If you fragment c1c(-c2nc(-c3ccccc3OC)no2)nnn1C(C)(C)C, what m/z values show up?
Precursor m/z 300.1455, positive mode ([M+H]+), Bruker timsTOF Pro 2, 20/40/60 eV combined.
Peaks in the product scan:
moz: [77.0387,96.0196,134.0591,149.0713,173.0589,175.0510,201.0543,216.0777]
abundance: [0.29,0.31,1.00,0.24,0.22,0.22,0.32,0.70]
annotation: ["C6H5+",null,null,"C8H9N2O+",null,"C9H7N2O2+",null,null]
Ion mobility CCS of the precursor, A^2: 170.9
